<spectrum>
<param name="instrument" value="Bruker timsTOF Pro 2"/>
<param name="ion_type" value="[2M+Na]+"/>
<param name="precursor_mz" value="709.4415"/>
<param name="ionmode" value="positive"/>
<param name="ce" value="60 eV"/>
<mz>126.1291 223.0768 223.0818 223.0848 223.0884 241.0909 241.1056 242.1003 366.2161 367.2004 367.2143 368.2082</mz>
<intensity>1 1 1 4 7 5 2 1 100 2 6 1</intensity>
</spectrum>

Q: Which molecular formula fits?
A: C20H29N3O2
Q: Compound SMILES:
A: CC(C)(C(=O)Nc1cccc(C2CCCC(=O)N2)c1)N1CCCCC1
